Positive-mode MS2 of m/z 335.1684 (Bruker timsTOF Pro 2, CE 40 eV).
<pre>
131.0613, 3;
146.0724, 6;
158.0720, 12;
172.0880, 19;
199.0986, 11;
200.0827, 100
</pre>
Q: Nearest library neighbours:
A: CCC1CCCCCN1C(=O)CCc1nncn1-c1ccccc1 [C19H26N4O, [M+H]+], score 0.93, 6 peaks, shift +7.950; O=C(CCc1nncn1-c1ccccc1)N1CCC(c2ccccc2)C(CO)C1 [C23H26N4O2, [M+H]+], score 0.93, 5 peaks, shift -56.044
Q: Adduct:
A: [M+H]+
Q: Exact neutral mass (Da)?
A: 334.1605
Q: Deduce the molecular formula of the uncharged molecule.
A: C17H20F2N4O
Q: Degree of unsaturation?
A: 9
Q: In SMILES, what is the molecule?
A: O=C(CCc1nncn1-c1ccccc1)NCC1CCC(F)(F)C1
